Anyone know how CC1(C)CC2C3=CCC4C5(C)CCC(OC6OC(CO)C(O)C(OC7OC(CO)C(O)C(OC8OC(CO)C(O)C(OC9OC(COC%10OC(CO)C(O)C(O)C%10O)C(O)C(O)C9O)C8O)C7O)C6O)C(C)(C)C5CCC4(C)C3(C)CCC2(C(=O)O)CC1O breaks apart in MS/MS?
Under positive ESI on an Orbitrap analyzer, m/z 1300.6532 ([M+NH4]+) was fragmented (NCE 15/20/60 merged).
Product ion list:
strong (>30%): 325.113
medium (5-30%): 69.033 85.028 97.028 127.039 145.049 163.060 289.092 487.166
weak (<5%): 425.342 437.343 455.353
